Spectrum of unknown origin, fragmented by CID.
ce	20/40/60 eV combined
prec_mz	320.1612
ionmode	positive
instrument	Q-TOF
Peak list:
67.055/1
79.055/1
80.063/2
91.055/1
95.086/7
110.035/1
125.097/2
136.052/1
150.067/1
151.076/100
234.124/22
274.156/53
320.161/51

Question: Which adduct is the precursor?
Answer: [M+H]+
Question: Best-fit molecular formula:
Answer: C16H21N3O4
Question: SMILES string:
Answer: CCc1cc(C(=O)Nc2cnn(C(C)(C)C(=O)O)c2)oc1CC
